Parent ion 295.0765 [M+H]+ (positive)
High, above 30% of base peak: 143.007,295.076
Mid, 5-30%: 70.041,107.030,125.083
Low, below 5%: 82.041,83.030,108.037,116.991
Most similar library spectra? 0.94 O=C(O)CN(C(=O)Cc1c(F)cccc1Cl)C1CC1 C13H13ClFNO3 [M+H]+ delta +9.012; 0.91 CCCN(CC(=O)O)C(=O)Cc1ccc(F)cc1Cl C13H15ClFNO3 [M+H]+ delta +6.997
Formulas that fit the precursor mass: C13H12ClFN4O (+2.9 ppm), C13H20ClFS2 (+4.5 ppm), C10H12F2N2O6 (+9.8 ppm); 55 CHNOPSFCl formulas within 10 ppm
Write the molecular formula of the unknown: C13H12ClFN4O
Give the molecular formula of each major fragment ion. 143.007 C7H5ClF+, 107.030 C7H4F+, 70.041 C2H4N3+
SMILES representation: C1CN(C(=O)Cc2c(F)cccc2Cl)Cc2nncn21
MS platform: Bruker timsTOF Pro 2
Energy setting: stepped 20/40/60 eV
CCS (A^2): 163.4
